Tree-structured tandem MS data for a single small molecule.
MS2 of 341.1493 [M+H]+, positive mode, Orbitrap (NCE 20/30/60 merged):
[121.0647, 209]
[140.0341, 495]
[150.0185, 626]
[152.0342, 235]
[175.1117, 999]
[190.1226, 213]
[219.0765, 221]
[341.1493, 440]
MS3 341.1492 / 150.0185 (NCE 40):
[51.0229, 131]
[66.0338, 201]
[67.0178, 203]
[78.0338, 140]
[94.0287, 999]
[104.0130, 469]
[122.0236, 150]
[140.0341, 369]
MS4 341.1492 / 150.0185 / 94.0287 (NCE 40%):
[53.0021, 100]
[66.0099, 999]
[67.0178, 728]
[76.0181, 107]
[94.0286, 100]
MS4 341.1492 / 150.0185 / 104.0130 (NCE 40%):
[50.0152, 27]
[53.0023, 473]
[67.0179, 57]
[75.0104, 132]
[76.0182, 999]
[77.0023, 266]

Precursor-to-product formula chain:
C19H21N2O4+, minus C12H17NO gives C7H4NO3+, minus C2O2 gives C5H4NO+
C19H21N2O4+, minus C12H17NO gives C7H4NO3+, minus CH2O2 gives C6H2NO+
FORMULA: C19H20N2O4
SMILES: COc1cccc(CC2CCCN2C(=O)c2cncc(C(=O)O)c2)c1
